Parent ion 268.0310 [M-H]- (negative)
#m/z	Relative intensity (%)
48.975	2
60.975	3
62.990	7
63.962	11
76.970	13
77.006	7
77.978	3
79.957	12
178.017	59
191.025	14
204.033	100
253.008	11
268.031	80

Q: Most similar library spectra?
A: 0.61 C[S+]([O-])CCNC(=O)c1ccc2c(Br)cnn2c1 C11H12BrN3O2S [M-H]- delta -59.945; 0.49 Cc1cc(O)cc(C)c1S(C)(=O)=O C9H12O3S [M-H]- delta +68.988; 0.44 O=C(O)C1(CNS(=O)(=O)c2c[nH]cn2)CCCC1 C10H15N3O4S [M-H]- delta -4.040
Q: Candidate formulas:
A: C9H8FN5O2S (0.0 ppm), C10H12N3O2PS (-1.9 ppm), C11H12ClN3OS (-2.5 ppm), C13H13Cl2NO (+3.2 ppm), C8H12FNO6S (+5.0 ppm); 17 CHNOPSFCl formulas within 5 ppm
Q: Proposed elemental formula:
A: C11H12ClN3OS
Q: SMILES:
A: C[S+]([O-])CCNc1ccc2cc(Cl)cnc2n1
Q: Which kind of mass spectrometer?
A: Orbitrap ID-X
Q: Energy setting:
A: NCE 20%
